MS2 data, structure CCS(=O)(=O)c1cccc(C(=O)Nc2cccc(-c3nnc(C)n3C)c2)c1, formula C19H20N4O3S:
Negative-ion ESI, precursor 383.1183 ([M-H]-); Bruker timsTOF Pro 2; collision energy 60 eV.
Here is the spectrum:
63.9631 13
92.0270 8
93.0023 100
117.0448 7
139.9937 8
141.0453 4
143.0248 8
157.0403 9
158.0724 8
170.0485 9
185.0818 4
198.0554 5
211.0628 10
213.0784 16
221.0735 11
259.0962 5
261.1153 25
274.0865 4
288.1038 9
289.1103 49
CCS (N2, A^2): 200.6
